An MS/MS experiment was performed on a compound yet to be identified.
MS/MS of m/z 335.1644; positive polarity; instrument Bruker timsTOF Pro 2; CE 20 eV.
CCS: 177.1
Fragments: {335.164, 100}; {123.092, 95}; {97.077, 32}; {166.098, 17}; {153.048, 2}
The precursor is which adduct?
[M+H]+
Proposed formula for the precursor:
C17H24ClN4O+
Q: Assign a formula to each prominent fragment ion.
166.098 C8H12N3O+; 123.092 C7H11N2+; 97.077 C5H9N2+
Interpret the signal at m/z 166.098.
C8H12N3O+
The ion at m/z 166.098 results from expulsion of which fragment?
C9H12ClN
Molecular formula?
C17H23ClN4O
Elucidated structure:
Cc1nn(C)cc1C(C)NC(=O)NC(C)(C)c1cccc(Cl)c1
